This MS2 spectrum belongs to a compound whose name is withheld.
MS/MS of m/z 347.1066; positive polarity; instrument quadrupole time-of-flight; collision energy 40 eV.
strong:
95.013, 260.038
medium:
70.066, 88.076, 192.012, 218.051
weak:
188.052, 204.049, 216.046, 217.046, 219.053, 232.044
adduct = [M+H]+
formula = C17H18N2O4S
name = N-{3-[(3R)-3-hydroxypyrrolidine-1-carbonyl]-4H,5H,6H-cyclopenta[b]thiophen-2-yl}furan-2-carboxamide
smiles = O=C(Nc1sc2c(c1C(=O)N1CCC(O)C1)CCC2)c1ccco1
